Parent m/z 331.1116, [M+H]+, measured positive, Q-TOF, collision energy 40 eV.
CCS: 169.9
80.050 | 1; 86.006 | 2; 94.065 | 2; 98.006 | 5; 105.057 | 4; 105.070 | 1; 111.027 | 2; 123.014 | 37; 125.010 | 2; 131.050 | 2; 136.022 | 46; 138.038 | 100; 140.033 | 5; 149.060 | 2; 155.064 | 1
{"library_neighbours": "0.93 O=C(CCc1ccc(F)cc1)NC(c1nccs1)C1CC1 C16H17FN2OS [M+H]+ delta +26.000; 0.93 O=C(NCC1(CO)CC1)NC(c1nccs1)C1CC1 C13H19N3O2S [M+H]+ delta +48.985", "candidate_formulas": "C17H15F5O (+0.1 ppm), C12H21F3N2OS2 (-1.3 ppm), C17H18N2O3S (+1.5 ppm); 72 CHNOPSFCl formulas within 10 ppm", "formula": "C17H18N2O3S", "precursor_ion": "C17H19N2O3S+", "fragments": "138.038 C7H8NS+, 136.022 C7H6NS+, 123.014 C6H5NS+, 105.057 C7H7N+, 98.006 C4H4NS+", "groups": "carboxylic acid; amide; benzene ring; thiazole", "smiles": "O=C(CCc1ccc(C(=O)O)cc1)NC(c1nccs1)C1CC1"}
